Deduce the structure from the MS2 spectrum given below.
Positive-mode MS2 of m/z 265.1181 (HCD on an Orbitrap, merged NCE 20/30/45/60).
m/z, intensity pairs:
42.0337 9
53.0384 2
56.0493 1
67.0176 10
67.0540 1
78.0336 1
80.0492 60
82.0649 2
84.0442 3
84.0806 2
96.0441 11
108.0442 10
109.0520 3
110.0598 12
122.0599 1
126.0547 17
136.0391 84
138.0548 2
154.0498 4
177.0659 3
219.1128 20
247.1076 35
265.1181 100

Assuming [M+H]+, what neutral mass results? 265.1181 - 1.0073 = 264.1108 Da.
At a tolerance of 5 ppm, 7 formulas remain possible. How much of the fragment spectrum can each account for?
C11H18F2N2OS +0.1 ppm, 57%
C13H16N2O4 -0.7 ppm, 100%
C7H17N6O3P +3.2 ppm, 53%
Only C13H16N2O4 explains m/z 136.0391, assigning it to C7H6NO2+; C11H18F2N2OS does not.
Best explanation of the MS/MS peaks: C13H16N2O4 (-0.7 ppm, RDBE 7).
Product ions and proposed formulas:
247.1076 C13H15N2O3+, loss of water (H2O)
219.1128 C12H15N2O2+, loss of formic acid (or H2O + CO) (CH2O2)
136.0391 C7H6NO2+, loss of C6H11NO2
126.0547 C6H8NO2+, loss of C7H9NO2
110.0598 C6H8NO+, loss of C7H9NO3
108.0442 C6H6NO+, loss of C7H11NO3
96.0441 C5H6NO+, loss of C8H11NO3
80.0492 C5H6N+, loss of C8H11NO4
67.0176 C4H3O+, loss of C9H14N2O3
The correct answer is 1-(1-methyl-2-oxo-1,2-dihydropyridine-4-carbonyl)piperidine-3-carboxylic acid, C13H16N2O4, SMILES Cn1ccc(C(=O)N2CCCC(C(=O)O)C2)cc1=O.
